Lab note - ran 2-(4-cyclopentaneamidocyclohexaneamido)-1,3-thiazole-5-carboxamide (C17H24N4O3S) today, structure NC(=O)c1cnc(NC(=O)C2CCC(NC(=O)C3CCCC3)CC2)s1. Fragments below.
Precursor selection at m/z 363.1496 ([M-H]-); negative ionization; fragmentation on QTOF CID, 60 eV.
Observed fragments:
    pk 65.015 20
    pk 65.017 42
    pk 70.983 92
    pk 71.992 42
    pk 95.025 42
    pk 97.995 278
    pk 99.003 1000
    pk 99.987 49
    pk 112.076 73
    pk 114.997 206
    pk 124.981 35
    pk 141.001 408
    pk 142.009 255
    pk 262.156 180
CCS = 189.5
